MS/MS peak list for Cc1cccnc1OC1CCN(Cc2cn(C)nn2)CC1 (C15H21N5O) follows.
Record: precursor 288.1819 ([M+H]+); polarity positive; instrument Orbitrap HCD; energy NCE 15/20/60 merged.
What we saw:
peaks = {42.0337: 14, 56.0492: 4, 68.0492: 31, 94.0649: 2, 96.0807: 5, 97.0759: 8, 120.0807: 2, 123.0916: 3, 125.0821: 2, 151.1230: 2, 179.1292: 100, 288.1824: 5}
